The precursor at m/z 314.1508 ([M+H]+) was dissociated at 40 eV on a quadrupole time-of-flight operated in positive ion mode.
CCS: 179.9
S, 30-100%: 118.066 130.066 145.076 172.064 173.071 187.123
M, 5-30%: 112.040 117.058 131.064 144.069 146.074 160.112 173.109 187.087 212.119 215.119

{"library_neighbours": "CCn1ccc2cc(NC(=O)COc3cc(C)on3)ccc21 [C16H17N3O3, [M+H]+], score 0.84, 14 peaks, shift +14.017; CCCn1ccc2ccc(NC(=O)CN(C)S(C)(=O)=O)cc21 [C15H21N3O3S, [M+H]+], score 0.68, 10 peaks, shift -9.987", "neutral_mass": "313.1426", "formula": "C17H19N3O3", "groups": "amide; benzene ring; indole", "smiles": "CCCn1ccc2cc(NC(=O)COc3cc(C)on3)ccc21"}
